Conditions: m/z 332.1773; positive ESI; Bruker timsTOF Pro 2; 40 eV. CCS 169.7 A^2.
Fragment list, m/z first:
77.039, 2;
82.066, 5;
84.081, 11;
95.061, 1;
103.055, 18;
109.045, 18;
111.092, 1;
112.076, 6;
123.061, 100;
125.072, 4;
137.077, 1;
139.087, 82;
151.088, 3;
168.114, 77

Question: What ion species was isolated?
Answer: [M+H]+
Question: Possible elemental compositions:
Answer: C18H22FN3O2 (+1.3 ppm), C15H23F2N3O3 (-2.2 ppm), C18H25N3OS (-5.5 ppm), C14H28ClF2NO3 (-7.7 ppm); 35 CHNOPSFCl formulas within 10 ppm
Question: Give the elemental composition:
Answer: C18H22FN3O2
Question: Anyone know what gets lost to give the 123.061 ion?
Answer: C10H15N3O2
Question: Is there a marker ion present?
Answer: 109.045 = fluorobenzyl, 84.081 = tetrahydropyridinium (piperidine type), 77.039 = phenyl
Question: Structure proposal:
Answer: Cc1noc(C2CCCN(C(=O)CC(C)c3cccc(F)c3)C2)n1
Question: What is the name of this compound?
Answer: 3-(3-fluorophenyl)-1-[3-(3-methyl-1,2,4-oxadiazol-5-yl)piperidin-1-yl]butan-1-one
